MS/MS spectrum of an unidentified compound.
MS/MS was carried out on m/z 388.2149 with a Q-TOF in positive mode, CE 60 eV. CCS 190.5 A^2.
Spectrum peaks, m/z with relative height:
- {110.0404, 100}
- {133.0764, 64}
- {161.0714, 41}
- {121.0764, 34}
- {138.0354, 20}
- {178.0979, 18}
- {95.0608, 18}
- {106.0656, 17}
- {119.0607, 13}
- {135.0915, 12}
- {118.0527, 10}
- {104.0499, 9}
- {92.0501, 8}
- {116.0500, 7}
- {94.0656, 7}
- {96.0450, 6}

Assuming [M+H]+, what neutral mass results? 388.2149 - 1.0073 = 387.2076 Da.
Taking C20H26FN5O2 from the 55 candidates at 10 ppm (+1.5 ppm error, RDBE 10).
Fragment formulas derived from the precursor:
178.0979 C9H12N3O+, loss of C11H15FN2O
161.0714 C9H9N2O+, loss of C11H18FN3O
138.0354 C7H5FNO+, loss of C13H22N4O
133.0764 C8H9N2+, loss of C12H18FN3O2
121.0764 C7H9N2+, loss of C13H18FN3O2
119.0607 C7H7N2+, loss of C13H20FN3O2
110.0404 C6H5FN+, loss of C14H22N4O2
106.0656 C7H8N+, loss of C13H19FN4O2
95.0608 C5H7N2+, loss of C15H20FN3O2
The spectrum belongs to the C20H26FN5O2 compound Cn1cc(C2C(CNC(=O)Cc3ccc(F)cn3)CC(=O)N2C(C)(C)C)cn1.
